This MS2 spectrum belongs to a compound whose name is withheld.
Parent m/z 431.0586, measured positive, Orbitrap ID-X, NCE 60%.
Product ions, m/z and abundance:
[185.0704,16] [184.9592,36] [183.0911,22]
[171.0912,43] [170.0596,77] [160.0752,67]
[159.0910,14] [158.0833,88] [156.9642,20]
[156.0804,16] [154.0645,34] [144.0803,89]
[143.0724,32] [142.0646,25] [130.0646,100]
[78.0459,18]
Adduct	[M+H]+
Formula	C20H19BrN2O4
Smiles	COC(=O)C(Cc1c[nH]c2ccccc12)NC(=O)COc1ccc(Br)cc1
